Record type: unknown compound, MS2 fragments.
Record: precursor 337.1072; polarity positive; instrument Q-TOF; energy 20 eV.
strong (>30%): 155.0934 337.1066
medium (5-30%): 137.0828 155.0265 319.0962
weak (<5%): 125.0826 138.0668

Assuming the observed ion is [M+H]+, M is 337.1072 - 1.0073 = 336.0999 Da.
Of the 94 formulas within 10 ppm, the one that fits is C15H17ClN4O3 (+3.0 ppm, RDBE 9).
Observed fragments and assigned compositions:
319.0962 C15H16ClN4O2+, loss of water (H2O)
155.0934 C6H11N4O+, loss of C9H7ClO2
155.0265 C8H8ClO+, loss of C7H10N4O2
138.0668 C6H8N3O+, loss of C9H10ClNO2
137.0828 C6H9N4+, loss of C9H9ClO3
125.0826 C5H9N4+, loss of C10H9ClO3
For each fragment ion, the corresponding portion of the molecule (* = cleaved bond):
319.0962 *CCC(NC(=O)Cc1cc(Cl)ccc1OC)C(*)c1ncn[nH]1
155.0934 *NC1CCOC1c1ncn[nH]1
155.0265 *Cc1cc(Cl)ccc1OC
138.0668 *C1CCOC1c1ncn[nH]1
So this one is 2-(5-chloro-2-methoxyphenyl)-N-[(2R,3S)-2-(1H-1,2,4-triazol-5-yl)oxolan-3-yl]acetamide, C15H17ClN4O3, with SMILES COc1ccc(Cl)cc1CC(=O)NC1CCOC1c1ncn[nH]1.
